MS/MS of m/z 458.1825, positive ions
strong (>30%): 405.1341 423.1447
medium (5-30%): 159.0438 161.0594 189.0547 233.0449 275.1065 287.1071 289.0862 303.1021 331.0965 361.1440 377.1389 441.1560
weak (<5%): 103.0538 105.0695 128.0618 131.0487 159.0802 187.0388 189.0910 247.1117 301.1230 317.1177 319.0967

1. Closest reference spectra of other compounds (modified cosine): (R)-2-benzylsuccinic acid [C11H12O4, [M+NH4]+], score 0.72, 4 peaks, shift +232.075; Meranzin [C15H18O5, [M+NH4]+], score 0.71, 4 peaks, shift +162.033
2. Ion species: [M+NH4]+
3. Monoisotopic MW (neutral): 440.1471
4. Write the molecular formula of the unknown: C24H24O8
5. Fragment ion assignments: 423.1447 C24H23O7+; 405.1341 C24H21O6+; 377.1389 C23H21O5+; 361.1440 C23H21O4+; 303.1021 C20H15O3+
6. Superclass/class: Depsides and depsidones
7. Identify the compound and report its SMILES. O=C(O)C=C(C)c1cc(O)c(CO)c2c1C(=O)Oc1c(C)c(OC)cc(C(C)=CC)c1O2
8. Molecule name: Auranticin A
9. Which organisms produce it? Pycnidiophora aurantiaca
10. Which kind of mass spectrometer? Orbitrap ID-X
11. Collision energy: stepped or merged NCE 15/20/60
